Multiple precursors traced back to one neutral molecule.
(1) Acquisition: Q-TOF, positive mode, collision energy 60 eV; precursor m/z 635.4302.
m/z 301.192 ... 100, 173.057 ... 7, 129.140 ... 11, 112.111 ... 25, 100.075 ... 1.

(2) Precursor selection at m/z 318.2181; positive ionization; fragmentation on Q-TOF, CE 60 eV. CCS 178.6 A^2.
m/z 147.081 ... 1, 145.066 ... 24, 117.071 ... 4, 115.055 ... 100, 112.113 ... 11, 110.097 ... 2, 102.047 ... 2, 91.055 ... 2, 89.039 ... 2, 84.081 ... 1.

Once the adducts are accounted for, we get 317.2115 from 635.4302 as [2M+H]+; 317.2108 from 318.2181 as [M+H]+.
Elemental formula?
C18H27N3O2
Assign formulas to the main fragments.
from the [2M+H]+ precursor, 301.192 C18H25N2O2+, 129.140 C7H17N2+, 112.111 C7H14N+
Structure, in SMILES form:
COc1cccc2c1CCC2(N)C(=O)NCC1(C)CCNCC1
